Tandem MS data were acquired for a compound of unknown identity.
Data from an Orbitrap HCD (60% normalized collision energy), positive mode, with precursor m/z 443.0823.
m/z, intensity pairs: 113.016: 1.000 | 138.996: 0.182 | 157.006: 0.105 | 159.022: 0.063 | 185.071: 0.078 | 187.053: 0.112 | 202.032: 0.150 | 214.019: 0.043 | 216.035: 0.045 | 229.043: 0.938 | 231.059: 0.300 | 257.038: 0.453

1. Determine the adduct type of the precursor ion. [M+H]+
2. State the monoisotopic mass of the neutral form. 442.0769
3. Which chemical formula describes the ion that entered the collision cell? C20H19N4O4S2+
4. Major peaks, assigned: 257.038 C13H9N2O2S+; 229.043 C12H9N2OS+; 113.016 C4H5N2S+
5. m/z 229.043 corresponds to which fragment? C12H9N2OS+
6. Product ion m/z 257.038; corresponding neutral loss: C7H10N2O2S
7. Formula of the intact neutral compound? C20H18N4O4S2
8. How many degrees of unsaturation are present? 14
9. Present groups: ester, amide, methoxy, benzene ring, pyridine, thiophene, thiazole
10. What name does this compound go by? ethyl (2-{[(3-amino-6-methoxythieno[2,3-b]quinolin-2-yl)carbonyl]amino}-1,3-thiazol-4-yl)acetate
11. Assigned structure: c12cc(OC)ccc1nc1sc(C(=O)Nc3nc(CC(=O)OCC)cs3)c(N)c1c2
